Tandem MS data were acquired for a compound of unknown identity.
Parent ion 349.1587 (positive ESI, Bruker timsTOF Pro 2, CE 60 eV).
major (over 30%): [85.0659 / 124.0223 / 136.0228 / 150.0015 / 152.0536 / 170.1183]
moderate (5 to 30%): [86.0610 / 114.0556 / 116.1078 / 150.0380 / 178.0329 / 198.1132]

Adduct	[M+H]+
Formula	C18H24N2O3S
Rdbe	8
Groups	amide; thioether; benzene ring
Smiles	CN(CC1CCCO1)C(=O)CCC(=O)N1CCSc2ccccc21
Name	4-(3,4-dihydro-2H-1,4-benzothiazin-4-yl)-N-methyl-4-oxo-N-[(oxolan-2-yl)methyl]butanamide
